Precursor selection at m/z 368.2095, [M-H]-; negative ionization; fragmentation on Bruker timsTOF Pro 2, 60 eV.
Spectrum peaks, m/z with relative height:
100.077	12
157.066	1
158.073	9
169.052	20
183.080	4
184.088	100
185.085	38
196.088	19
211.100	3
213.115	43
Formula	C20H27N5O2
Smiles	CC(C)CC(=O)NCCC(=O)N1CCCC1c1nc(-c2ccccc2)n[nH]1
